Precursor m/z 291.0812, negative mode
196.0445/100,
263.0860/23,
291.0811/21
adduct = [M-H]-
formula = C14H16N2O3S
groups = sulfonamide, benzene ring
smiles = O=S(=O)(NCCc1cnoc1)c1ccc2c(c1)CCC2
instrument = Bruker timsTOF Pro 2
collision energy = 20 eV
ccs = 164.1
